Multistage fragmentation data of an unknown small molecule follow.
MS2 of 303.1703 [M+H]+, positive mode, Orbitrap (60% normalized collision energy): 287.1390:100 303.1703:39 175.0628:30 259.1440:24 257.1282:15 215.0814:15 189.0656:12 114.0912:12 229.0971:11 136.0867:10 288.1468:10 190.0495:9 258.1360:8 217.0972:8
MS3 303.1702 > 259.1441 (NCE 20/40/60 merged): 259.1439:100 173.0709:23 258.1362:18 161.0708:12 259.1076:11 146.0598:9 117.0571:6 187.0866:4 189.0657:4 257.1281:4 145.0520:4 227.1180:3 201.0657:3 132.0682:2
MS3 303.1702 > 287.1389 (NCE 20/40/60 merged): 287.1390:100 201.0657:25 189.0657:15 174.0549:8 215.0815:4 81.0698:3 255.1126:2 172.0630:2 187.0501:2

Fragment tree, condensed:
C17H23N2O3+ -(C2H4O)-> C15H19N2O2+
C17H23N2O3+ -(CH4)-> C16H19N2O3+
Candidate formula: C17H22N2O3. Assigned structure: COc1cc2nccc(N3CCC(CO)CC3)c2cc1OC.
